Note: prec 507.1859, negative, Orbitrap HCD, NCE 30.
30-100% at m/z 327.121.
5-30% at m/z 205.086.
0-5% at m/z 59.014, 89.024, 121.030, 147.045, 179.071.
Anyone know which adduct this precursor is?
[M-H]-
Formula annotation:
C25H32O11
Predicted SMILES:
Oc1cc(CCC(CC(=O)CCc2ccc(O)c(O)c2)OC2OC(CO)C(O)C(O)C2O)ccc1O
Compound:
Hirsutanonol5-O-glucoside
Reported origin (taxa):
Alnus serrulatoides, Alnus japonica, Alnus rubra and others
